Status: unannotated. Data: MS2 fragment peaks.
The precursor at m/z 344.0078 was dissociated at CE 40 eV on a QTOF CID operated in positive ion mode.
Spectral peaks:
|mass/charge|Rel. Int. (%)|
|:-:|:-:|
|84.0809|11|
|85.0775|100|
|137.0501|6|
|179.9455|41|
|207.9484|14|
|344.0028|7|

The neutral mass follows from [M+H]+ as 344.0078 - 1.0073 = 343.0005 Da.
The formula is C12H14BrN3O2S (+4.4 ppm, RDBE 7).
Fragment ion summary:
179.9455 C7H3BrN+, loss of C5H12N2O2S
137.0501 C4H11NO2S+, loss of C8H4BrN2
85.0775 C4H9N2+, loss of C8H6BrNO2S
84.0809 C5H10N+, loss of C7H5BrN2O2S
Substructure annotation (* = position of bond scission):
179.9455 *c1cc(Br)cc(C#N)c1
85.0775 *C1CNCCN1*
84.0809 *CCNCC(*)C
Candidate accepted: CC1CNCCN1S(=O)(=O)c1cc(Br)cc(C#N)c1, C12H14BrN3O2S.
